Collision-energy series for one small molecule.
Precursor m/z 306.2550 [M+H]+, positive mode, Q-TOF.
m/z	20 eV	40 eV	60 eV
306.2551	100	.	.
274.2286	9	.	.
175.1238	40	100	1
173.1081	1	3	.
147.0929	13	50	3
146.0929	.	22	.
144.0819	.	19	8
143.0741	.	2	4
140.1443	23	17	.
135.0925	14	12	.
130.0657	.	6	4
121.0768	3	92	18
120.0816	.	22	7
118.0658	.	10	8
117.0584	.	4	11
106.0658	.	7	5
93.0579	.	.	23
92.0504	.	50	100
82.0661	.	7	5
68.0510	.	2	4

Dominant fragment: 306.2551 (C18H32N3O+) at low energy, 92.0504 (C6H6N+) at high energy.
Give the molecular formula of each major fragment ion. 175.1238 C11H15N2+, 147.0929 C9H11N2+, 144.0819 C10H10N+, 140.1443 C9H18N+, 135.0925 C8H11N2+, 121.0768 C7H9N2+, 120.0816 C8H10N+, 118.0658 C8H8N+. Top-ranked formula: C18H31N3O. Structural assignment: CCC(CC)(CNC1CCN(Cc2ccccn2)CC1)OC.
